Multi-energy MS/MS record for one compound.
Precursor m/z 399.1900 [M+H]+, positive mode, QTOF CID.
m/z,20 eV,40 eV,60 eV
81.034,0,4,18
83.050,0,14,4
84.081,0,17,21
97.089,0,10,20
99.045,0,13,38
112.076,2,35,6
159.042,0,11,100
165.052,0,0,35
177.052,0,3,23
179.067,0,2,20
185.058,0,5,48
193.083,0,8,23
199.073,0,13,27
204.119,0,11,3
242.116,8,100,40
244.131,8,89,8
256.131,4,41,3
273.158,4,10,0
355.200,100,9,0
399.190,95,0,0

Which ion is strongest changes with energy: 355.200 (C19H26F3N2O+) at the low end, 159.042 (C8H6F3+) at the high end.
{"fragments": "355.200 C19H26F3N2O+, 273.158 C14H20F3N2+, 256.131 C14H17F3N+, 244.131 C13H17F3N+, 242.116 C13H15F3N+, 204.119 C13H15FN+, 199.073 C11H10F3+, 193.083 C12H11F2+", "formula": "C20H25F3N2O3", "smiles": "C1CCC1(C(=O)O)C(=O)NCC1CCCN(C)C1c1ccc(C(F)(F)F)cc1"}
